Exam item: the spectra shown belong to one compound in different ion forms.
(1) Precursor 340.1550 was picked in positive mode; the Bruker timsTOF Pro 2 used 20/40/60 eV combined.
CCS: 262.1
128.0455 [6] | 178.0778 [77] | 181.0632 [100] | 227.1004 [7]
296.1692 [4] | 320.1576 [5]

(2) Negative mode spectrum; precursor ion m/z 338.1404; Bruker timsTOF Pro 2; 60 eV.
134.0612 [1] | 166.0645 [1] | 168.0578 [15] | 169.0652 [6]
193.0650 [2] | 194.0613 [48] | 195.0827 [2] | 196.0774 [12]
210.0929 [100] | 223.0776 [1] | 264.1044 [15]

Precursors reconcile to 339.1477 from 340.1550 as [M+H]+, 339.1477 from 338.1404 as [M-H]-.
FORMULA	C20H21NO4
FRAGMENTS	from the [M+H]+ precursor, 181.0632 C13H9O+; 178.0778 C14H10+; 128.0455 C6H8O3+
SMILES	C1CC1(C(=O)O)C(=O)NC(C)c1ccc(-c2ccccc2OC)cc1
